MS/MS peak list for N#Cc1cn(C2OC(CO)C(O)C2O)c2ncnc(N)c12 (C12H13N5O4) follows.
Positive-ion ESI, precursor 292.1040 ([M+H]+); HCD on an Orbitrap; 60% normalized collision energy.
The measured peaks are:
55.018/2 [C3H3O+]
57.033/3 [C3H5O+]
133.051/3 [C6H5N4+]
143.035/6 [C7H3N4+]
160.062/100 [C7H6N5+]
161.046/4 [C7H5N4O+]
